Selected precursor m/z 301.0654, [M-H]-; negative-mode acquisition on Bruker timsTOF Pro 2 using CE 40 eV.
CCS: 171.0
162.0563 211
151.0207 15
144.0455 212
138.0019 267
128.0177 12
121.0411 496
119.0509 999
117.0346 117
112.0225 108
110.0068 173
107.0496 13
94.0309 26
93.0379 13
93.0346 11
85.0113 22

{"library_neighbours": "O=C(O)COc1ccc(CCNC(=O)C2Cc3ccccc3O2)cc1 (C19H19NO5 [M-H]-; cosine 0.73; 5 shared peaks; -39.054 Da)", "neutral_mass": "302.0725", "candidate_formulas": "C15H14N2O3S (+0.5 ppm), C8H14N8OS2 (-1.7 ppm), C11H14N2O8 (-7.7 ppm), C14H17Cl2FN2 (-8.6 ppm); 60 CHNOPSFCl formulas within 10 ppm", "formula": "C15H14N2O3S", "rdbe": "10", "name": "N-(3-carbamoyl-5-methylthiophen-2-yl)-2,3-dihydro-1-benzofuran-2-carboxamide", "smiles": "Cc1cc(C(N)=O)c(NC(=O)C2Cc3ccccc3O2)s1"}
